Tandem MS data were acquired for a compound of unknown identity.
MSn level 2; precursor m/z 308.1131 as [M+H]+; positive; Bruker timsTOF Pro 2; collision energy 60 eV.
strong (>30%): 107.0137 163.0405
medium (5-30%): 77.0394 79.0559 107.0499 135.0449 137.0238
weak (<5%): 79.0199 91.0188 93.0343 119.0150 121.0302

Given [M+H]+, one obtains M = 308.1131 - 1.0073 = 307.1058 Da.
Accurate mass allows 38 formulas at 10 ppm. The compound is C15H17NO6 (+0.8 ppm, 8 rings plus double bonds).
Proposed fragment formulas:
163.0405 C9H7O3+, loss of C6H11NO3
137.0238 C7H5O3+, loss of C8H13NO3
107.0499 C7H7O+, loss of C8H11NO5
107.0137 C6H3O2+, loss of C9H15NO4
77.0394 C6H5+, loss of C9H13NO6; phenyl
Substructures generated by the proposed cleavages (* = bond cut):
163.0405 *C(=O)c1cccc2c1OCCO2
Best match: O=C(O)CC1CN(C(=O)c2cccc3c2OCCO3)CCO1 [C15H17NO6]
